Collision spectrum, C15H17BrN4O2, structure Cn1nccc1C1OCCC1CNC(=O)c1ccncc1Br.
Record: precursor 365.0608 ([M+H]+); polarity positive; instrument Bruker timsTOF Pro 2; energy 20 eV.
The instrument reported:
m/e | 83.0496 | 147.0924 | 153.1026 | 165.1027 | 183.9398 | 212.9671 | 283.0078 | 365.0611
Relative intensity | 10 | 4 | 61 | 100 | 6 | 4 | 5 | 71
CCS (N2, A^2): 174.1
